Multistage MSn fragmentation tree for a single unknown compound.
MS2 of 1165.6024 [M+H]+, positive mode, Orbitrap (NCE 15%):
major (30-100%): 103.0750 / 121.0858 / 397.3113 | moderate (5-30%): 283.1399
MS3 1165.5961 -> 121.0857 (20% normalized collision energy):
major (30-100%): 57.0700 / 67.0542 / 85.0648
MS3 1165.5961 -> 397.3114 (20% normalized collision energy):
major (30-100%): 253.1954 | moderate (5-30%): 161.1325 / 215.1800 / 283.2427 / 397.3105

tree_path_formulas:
C56H93O25+ -(C51H80O22)-> C5H13O3+
C56H93O25+ -(C29H52O23)-> C27H41O2+
{"formula": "C56H92O25", "smiles": "CC1CCC2(OC1)OC1CC3C4CC=C5CC(OCCC(COC6OC(CO)C(OC7OC(CO)C(O)C(O)C7O)C(O)C6O)COC6OC(CO)C(OC7OC(CO)C(O)C(O)C7O)C(O)C6O)CCC5(C)C4CCC3(C)C1C2C", "name": "Glyco-diosgenin"}
